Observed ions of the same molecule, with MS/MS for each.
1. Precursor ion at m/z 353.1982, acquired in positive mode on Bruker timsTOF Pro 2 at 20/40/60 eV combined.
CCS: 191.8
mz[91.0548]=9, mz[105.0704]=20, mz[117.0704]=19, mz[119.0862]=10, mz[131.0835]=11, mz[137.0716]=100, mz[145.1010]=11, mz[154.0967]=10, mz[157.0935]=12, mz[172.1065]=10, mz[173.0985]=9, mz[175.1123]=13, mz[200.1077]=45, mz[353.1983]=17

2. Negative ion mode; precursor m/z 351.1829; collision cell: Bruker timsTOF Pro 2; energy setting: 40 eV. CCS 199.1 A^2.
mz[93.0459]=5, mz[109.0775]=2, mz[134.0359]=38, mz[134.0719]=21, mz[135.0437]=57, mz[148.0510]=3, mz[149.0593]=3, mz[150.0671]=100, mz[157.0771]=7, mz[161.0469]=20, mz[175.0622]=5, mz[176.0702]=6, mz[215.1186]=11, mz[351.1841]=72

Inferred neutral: 352.1909 from 353.1982 as [M+H]+; 352.1902 from 351.1829 as [M-H]-
Formula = C20H24N4O2
Fragments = from the [M-H]- precursor, 215.1186 C13H15N2O-; 175.0622 C8H7N4O-; 161.0469 C7H5N4O-; 157.0771 C10H9N2-; 93.0459 C5H5N2-
Smiles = Cc1ccc(C2(c3noc(-c4cc(C(C)C)[nH]n4)n3)CCOCC2)cc1
